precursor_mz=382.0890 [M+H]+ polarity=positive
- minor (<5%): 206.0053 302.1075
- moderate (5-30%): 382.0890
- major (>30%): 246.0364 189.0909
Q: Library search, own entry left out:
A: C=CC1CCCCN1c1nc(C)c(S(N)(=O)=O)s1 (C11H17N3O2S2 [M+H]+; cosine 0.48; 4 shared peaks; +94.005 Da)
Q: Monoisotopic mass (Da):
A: 381.0817
Q: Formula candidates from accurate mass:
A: C16H19N3O4S2 (+0.1 ppm), C9H25ClN5O3PS2 (-2.0 ppm), C10H20N7O3PS2 (+2.8 ppm); 77 CHNOPSFCl formulas within 5 ppm
Q: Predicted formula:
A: C16H19N3O4S2
Q: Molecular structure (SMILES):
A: O=S(N)(=O)c1sc(N2CCCC2c2ccc3c(c2)OCCO3)nc1C
Q: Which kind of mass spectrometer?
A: Orbitrap ID-X
Q: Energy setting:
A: NCE 30
